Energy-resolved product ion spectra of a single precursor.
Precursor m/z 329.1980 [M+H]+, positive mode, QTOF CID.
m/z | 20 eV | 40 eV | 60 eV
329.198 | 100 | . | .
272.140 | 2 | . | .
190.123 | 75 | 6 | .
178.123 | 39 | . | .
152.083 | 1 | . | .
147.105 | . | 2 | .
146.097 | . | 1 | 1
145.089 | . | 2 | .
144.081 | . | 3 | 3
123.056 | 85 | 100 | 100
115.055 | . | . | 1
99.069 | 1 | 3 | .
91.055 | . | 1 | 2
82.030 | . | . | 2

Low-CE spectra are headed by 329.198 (C18H25N4O2+); high-CE spectra are headed by 123.056 (C6H7N2O+).
{"fragments": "190.123 C12H16NO+; 178.123 C11H16NO+; 123.056 C6H7N2O+", "formula": "C18H24N4O2", "smiles": "O=C(NCC1OCCN(C)C1c1ccccc1)c1cn(C)nc1C", "name": "1,3-dimethyl-N-{[(2S,3S)-4-methyl-3-phenylmorpholin-2-yl]methyl}-1H-pyrazole-4-carboxamide"}
